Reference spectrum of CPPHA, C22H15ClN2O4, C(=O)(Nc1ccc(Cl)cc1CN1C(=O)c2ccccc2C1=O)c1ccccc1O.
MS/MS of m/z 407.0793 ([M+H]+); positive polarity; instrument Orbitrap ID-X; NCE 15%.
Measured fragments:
high, above 30% of base peak	121.028 [C7H5O2+]
mid, 5-30%	287.059 [C15H12ClN2O2+]
low, below 5%	407.080 [C22H16ClN2O4+]; 140.026 [C7H7ClN+]
